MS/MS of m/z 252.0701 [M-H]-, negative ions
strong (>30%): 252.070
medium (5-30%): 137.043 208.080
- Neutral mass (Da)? 253.0773
- Best-fit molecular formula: C12H15NO3S
- Can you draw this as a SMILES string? CC(NC(=O)c1csc2c1CCCC2)C(=O)O
- Instrument: Orbitrap ID-X
- Energy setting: 20% (normalized)
